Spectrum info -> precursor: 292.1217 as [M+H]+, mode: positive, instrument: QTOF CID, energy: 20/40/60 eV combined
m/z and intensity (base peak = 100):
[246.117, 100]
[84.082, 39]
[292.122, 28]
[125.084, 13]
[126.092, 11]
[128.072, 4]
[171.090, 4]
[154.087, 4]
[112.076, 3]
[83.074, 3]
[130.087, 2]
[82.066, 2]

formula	C12H21NO5S
smiles	CC(C)CS(=O)(=O)CC(=O)N1CCC(C)(C(=O)O)C1
